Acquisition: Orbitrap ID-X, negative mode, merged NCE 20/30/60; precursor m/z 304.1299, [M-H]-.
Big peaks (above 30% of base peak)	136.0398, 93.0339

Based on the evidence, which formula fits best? C15H19N3O4. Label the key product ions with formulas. 136.0398 C7H6NO2-. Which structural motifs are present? amide; lactam; benzene ring. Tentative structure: CC1CCNC(=O)C1NC(=O)COc1ccc(C(N)=O)cc1.
